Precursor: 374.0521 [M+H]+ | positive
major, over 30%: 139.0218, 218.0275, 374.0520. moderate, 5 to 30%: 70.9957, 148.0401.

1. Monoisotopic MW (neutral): 373.0442
2. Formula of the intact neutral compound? C18H15NO4S2
3. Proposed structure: Cc1ccc(S(=O)(=O)Cc2csc(-c3cccc(C(=O)O)c3)n2)cc1
4. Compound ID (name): 3-{4-[(4-methylbenzenesulfonyl)methyl]-1,3-thiazol-2-yl}benzoic acid
5. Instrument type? Bruker timsTOF Pro 2
6. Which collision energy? stepped 20/40/60 eV
7. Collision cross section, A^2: 188.6
